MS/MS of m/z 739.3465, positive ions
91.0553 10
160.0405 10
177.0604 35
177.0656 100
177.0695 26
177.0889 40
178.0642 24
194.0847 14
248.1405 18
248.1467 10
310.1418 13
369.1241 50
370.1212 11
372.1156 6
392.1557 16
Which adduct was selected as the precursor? [2M+H]+
Top-ranked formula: C20H23N3O4
MS2 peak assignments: 248.1405 C13H18N3O2+, 177.0656 C9H9N2O2+, 160.0405 C9H6NO2+, 91.0553 C7H7+
Note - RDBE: 11
Please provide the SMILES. CC(C)(CNC(=O)c1ccc(CNC(N)=O)cc1)c1ccc2c(c1)OCO2
Instrument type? Bruker timsTOF Pro 2
Energy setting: 60 eV
Collision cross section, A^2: 260.6
